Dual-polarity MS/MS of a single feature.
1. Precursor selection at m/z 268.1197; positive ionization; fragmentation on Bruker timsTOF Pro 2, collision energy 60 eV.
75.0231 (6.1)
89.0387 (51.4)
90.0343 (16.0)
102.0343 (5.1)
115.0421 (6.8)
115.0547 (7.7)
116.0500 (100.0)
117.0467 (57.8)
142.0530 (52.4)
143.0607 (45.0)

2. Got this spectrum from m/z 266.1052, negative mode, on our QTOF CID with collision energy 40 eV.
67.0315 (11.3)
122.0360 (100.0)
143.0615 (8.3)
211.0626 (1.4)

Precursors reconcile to 267.1124 from 268.1197 as [M+H]+; 267.1125 from 266.1052 as [M-H]-.
Question: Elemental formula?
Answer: C14H13N5O
Question: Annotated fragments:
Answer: from the [M-H]- precursor, 143.0615 C9H7N2-, 122.0360 C5H4N3O-, 67.0315 C3H3N2-
Question: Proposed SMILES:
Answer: Cc1c[nH]nc1NC(=O)c1cccc(-n2cccn2)c1
Question: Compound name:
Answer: N-(4-methyl-1H-pyrazol-3-yl)-3-(1H-pyrazol-1-yl)benzamide
